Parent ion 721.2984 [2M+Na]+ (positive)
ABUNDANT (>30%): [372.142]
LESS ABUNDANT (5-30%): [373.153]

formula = C19H19N5O2
precursor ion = C38H38N10NaO4+
fragments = 372.142 C19H19N5NaO2+
instrument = Bruker timsTOF Pro 2
collision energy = 20 eV
ccs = 260.6
